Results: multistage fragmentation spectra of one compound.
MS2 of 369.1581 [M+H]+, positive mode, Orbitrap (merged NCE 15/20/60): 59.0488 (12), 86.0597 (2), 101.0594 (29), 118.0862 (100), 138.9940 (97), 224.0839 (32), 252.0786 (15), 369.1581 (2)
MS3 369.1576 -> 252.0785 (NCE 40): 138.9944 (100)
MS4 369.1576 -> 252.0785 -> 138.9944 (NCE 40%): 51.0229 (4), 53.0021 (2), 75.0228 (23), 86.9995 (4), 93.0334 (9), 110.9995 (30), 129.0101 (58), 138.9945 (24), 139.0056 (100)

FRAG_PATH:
C18H26ClN2O4+ -(C5H11NO2)-> C13H15ClNO2+ -(C6H11NO)-> C7H4ClO+
What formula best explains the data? C18H25ClN2O4. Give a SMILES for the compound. COC(=O)CCCNC(=O)C(CC(C)C)NC(=O)c1ccc(Cl)cc1.
